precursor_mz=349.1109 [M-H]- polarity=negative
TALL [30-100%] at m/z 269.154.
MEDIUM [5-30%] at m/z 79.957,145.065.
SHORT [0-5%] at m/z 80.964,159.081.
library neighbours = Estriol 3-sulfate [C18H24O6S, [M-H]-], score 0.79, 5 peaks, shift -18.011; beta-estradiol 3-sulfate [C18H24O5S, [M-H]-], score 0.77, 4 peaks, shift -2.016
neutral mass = 350.1188
formula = C18H22O5S
neutral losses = O3S (sulfur trioxide) to 269.154
class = Sulfated steroids
np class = Terpenoids > Steroids > Estrane steroids
smiles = CC12CCC3c4ccc(OS(=O)(=O)O)cc4CCC3C1CCC2=O
name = Estrone sulfate
main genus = Homo
instrument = Orbitrap ID-X
collision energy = NCE 60
